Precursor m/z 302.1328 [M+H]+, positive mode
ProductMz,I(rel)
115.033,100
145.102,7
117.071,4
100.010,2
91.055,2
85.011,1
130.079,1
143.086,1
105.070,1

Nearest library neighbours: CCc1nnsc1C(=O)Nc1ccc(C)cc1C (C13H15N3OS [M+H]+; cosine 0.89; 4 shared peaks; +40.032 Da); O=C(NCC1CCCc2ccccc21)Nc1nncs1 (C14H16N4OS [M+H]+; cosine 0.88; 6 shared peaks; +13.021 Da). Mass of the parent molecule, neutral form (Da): 301.1249. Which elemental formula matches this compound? C16H19N3OS. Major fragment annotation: 145.102 C11H13+; 117.071 C9H9+; 115.033 C4H7N2S+. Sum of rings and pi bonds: 9. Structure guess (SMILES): CCc1nnsc1C(=O)NCC1CCCc2ccccc21. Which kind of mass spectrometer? Bruker timsTOF Pro 2. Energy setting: 40 eV. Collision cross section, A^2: 169.7.
